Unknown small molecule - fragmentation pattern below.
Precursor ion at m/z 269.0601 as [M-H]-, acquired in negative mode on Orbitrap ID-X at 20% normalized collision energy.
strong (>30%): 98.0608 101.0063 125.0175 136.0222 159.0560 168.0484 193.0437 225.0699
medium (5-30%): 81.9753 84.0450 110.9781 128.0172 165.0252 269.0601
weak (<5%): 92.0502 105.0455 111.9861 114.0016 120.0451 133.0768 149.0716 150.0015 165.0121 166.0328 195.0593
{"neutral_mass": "270.0674", "formula": "C11H14N2O4S", "smiles": "COc1nscc1CN(C)C(=O)C1(C(=O)O)CC1"}
